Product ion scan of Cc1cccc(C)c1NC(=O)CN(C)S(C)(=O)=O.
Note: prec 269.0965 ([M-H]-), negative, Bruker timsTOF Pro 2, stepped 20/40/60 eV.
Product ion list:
<191.1190, 999> <120.0821, 308> <269.0972, 105> <78.9857, 98> <173.1089, 91> <130.0661, 49> <148.0068, 34> <63.9624, 27> <143.0736, 25>
Ion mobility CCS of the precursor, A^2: 159.7
